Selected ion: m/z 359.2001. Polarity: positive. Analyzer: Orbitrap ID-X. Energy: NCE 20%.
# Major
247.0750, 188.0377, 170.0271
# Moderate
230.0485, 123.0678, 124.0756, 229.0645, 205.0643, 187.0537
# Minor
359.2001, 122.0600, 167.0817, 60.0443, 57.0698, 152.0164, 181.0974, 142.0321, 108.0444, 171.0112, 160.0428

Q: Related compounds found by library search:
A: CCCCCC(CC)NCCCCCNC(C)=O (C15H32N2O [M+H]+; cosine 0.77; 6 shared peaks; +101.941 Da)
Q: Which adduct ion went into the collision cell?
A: [M+H]+
Q: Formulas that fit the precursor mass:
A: C17H30N2O4S (+0.5 ppm), C20H27ClN4 (+1.1 ppm), C11H31N6O3PS (+3.4 ppm), C19H32Cl2N2 (-4.0 ppm), C18H31FN2S2 (+4.3 ppm); 27 CHNOPSFCl formulas within 5 ppm
Q: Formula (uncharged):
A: C17H30N2O4S
Q: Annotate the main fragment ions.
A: 247.0750 C9H15N2O4S+; 230.0485 C9H12NO4S+; 188.0377 C7H10NO3S+; 170.0271 C7H8NO2S+; 123.0678 C7H9NO+
Q: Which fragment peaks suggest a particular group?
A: 57.0698 = butyl cation
Q: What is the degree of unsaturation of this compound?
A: 4
Q: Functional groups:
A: amide; sulfone
Q: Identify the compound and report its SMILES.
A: C(C(C)(C)C)C(C)(C)NC(=O)C1CCS(=O)(=O)C12CN(C(C)=O)C2
